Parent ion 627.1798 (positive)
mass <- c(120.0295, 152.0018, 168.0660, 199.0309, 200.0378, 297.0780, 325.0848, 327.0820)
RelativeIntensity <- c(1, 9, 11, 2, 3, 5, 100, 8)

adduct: [2M+Na]+
formula: C13H14N6OS
groups: thioether, benzene ring
smiles: Cc1cc(C)cc(-n2nnnc2SCc2nnc(C)o2)c1
instrument: Bruker timsTOF Pro 2
collision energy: stepped 20/40/60 eV
ccs: 245.1
